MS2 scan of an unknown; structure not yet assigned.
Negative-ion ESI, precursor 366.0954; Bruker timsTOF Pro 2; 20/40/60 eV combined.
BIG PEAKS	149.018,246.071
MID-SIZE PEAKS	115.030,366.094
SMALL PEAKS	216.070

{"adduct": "[M-H]-", "neutral_mass": "367.1024", "precursor_ion": "C16H20N3O3S2-", "formula": "C16H21N3O3S2", "smiles": "c12cc(NC(=O)C3CCCN3S(=O)(=O)CCCC)ccc1ncs2", "name": "N-(1,3-benzothiazol-6-yl)-1-(butane-1-sulfonyl)pyrrolidine-2-carboxamide"}
